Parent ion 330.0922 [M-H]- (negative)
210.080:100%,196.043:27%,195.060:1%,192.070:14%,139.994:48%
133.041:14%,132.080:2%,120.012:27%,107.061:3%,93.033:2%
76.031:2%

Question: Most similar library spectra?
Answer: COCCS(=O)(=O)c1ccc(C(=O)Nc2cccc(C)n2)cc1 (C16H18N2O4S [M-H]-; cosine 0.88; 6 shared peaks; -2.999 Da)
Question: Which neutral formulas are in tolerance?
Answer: C16H17N3O3S (+1.3 ppm), C16H15ClFN5 (-1.6 ppm), C14H19F2N3S2 (+1.9 ppm), C19H13F4N (+3.2 ppm), C9H11F6N7 (+4.4 ppm); 66 CHNOPSFCl formulas within 10 ppm
Question: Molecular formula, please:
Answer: C16H17N3O3S
Question: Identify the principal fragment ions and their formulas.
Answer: 210.080 C13H10N2O-; 196.043 C9H10NO2S-; 133.041 C7H5N2O-; 120.012 C3H6NO2S-; 107.061 C6H7N2-
Question: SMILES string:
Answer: c1(C(=O)Nc2ncccc2C)ccc(S(=O)(=O)NC2CC2)cc1
Question: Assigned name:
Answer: 4-(cyclopropylsulfamoyl)-N-(3-methylpyridin-2-yl)benzamide
Question: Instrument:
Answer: Bruker timsTOF Pro 2
Question: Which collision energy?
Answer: 40 eV
Question: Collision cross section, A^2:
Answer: 248.3
